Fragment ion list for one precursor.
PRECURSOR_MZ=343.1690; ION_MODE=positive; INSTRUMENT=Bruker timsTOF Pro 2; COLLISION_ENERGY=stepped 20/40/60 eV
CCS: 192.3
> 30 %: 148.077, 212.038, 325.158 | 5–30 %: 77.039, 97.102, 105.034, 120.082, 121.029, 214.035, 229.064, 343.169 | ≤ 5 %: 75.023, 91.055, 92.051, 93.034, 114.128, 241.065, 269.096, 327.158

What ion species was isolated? [M+H]+. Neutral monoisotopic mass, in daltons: 342.1613. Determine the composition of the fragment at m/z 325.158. C16H25N2O3S+. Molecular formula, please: C16H26N2O4S. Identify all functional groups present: amide, alcohol, sulfonamide, benzene ring. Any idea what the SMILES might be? CCNS(=O)(=O)c1ccc(C(=O)NCC(O)CC(C)(C)C)cc1. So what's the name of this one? 4-(ethylsulfamoyl)-N-(2-hydroxy-4,4-dimethylpentyl)benzamide.
